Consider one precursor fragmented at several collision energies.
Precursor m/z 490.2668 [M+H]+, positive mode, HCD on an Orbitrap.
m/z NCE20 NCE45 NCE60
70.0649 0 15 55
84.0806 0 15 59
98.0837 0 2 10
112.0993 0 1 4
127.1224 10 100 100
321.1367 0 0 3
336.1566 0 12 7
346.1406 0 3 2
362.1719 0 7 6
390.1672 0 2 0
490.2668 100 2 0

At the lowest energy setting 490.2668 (C25H32N9O2+) is the base peak; at the highest, 127.1224 (C7H15N2+) is.
Can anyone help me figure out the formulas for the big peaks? 336.1566 C17H18N7O+; 127.1224 C7H15N2+; 98.0837 C5H10N2+; 84.0806 C5H10N+; 70.0649 C4H8N+. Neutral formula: C25H31N9O2. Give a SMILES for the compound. N1(C(C)C(=O)Nc2cccc3c(-c4ccnc(Nc5cn(C)nc5OC)n4)c[nH]c23)CCN(C)CC1. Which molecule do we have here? golidocitinib.
